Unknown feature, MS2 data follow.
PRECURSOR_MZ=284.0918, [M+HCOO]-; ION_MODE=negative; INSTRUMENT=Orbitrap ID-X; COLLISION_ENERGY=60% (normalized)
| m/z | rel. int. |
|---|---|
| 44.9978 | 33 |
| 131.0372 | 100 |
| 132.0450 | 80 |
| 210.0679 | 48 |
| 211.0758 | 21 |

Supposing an [M+HCOO]- ion, M works out to 284.0918 - 44.9982 = 239.0936 Da.
8 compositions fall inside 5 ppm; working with C15H13NO2 (-4.3 ppm; RDBE 10).
Sub-formulas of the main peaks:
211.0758 C14H11O2-, loss of C2H3NO2
132.0450 C8H6NO-, loss of C8H8O3
131.0372 C8H5NO-, loss of C8H9O3
Answer: C15H13NO2, N#CC(Cc1ccc(O)cc1)c1ccc(O)cc1
Chemotaxonomic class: Phenylpropanoids and polyketides > Stilbenes
